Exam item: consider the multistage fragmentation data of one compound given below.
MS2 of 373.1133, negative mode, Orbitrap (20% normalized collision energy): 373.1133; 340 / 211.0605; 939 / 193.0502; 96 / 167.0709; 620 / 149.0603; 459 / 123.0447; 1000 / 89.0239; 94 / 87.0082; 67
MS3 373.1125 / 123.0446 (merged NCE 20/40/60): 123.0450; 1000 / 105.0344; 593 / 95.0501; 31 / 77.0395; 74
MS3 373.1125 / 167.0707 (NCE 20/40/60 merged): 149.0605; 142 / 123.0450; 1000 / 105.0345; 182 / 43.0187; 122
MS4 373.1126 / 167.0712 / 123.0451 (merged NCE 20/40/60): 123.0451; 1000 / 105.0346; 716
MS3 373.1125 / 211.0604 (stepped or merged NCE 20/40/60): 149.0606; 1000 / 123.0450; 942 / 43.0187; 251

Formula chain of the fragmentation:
C16H21O10-, minus C9H14O8 gives C7H7O2-
C16H21O10-, minus C7H10O7 gives C9H11O3-, minus C2H4O gives C7H7O2-
C16H21O10-, minus C6H10O5 gives C10H11O5-
Q: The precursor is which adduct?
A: [M-H]-
Q: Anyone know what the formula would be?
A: C16H22O10
Q: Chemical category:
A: Terpene glycosides
Q: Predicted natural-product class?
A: Terpenoids > Monoterpenoids
Q: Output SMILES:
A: C12C(CO)=CCC1C(C(=O)O)=COC2OC1OC(CO)C(O)C(O)C1O
Q: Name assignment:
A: Geniposidic acid
Q: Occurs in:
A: Eucommia ulmoides, Gardenia jasminoides and 47 more
